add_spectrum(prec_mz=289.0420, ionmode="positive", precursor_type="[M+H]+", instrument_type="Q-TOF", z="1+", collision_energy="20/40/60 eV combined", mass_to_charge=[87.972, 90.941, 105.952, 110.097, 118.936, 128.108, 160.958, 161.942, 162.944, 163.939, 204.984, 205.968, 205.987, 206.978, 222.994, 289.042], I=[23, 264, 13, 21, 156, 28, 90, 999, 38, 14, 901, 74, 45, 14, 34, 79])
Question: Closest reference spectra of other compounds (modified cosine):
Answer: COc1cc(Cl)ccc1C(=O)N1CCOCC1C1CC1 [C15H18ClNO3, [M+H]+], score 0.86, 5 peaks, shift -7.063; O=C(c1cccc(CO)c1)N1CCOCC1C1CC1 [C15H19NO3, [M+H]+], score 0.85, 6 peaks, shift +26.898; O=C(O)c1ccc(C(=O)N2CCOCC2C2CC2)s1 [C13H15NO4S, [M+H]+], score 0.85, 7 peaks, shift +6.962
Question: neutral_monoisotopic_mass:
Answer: 288.0335
Question: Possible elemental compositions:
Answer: C11H13ClN2O3S (+4.1 ppm), C11H13ClF4S (-5.3 ppm), C9H15ClFO5P (+6.1 ppm), C9H9FN4O4S (+6.5 ppm); 61 CHNOPSFCl formulas within 10 ppm
Question: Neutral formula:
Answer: C11H13ClN2O3S
Question: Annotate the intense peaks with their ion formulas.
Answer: 204.984 C6H6ClN2O2S+, 161.942 C4HClNO2S+, 118.936 C3ClOS+
Question: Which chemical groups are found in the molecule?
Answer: amide, morpholine, aryl chloride
Question: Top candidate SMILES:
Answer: O=C(c1snc(O)c1Cl)N1CCOCC12CCC2
Question: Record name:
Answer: 4-chloro-5-{8-oxa-5-azaspiro[3.5]nonane-5-carbonyl}-1,2-thiazol-3-ol
